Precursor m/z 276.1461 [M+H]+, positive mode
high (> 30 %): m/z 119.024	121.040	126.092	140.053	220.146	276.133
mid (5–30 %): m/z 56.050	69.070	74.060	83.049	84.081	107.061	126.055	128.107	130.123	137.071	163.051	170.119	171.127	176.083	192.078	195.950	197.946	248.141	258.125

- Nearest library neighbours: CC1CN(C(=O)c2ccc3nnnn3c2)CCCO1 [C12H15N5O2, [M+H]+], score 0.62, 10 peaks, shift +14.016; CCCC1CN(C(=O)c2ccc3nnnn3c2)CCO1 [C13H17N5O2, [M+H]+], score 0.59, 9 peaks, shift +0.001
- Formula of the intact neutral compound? C13H17N5O2
- Total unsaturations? 8
- So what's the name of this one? 2-(propan-2-yl)-4-{[1,2,3,4]tetrazolo[1,5-a]pyridine-6-carbonyl}morpholine
- SMILES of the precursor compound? CC(C)C1CN(C(=O)c2ccc3nnnn3c2)CCO1
- Which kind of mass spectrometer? Orbitrap ID-X
- Energy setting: NCE 20
